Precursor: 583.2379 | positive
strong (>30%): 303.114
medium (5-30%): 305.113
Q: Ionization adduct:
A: [2M+Na]+
Q: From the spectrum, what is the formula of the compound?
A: C14H20N2O2S
Q: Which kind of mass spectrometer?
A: Bruker timsTOF Pro 2
Q: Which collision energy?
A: 20 eV
Q: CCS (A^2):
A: 257.9
